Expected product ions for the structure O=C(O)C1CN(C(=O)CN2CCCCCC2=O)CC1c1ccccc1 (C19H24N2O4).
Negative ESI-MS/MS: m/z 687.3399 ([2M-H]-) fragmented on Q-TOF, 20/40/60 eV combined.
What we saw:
Tall:
343.167 [C19H23N2O4-]
Medium:
117.071 [C9H9-]	169.098 [C8H13N2O2-]
Short:
190.087 [C11H12NO2-]
CCS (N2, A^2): 259.3
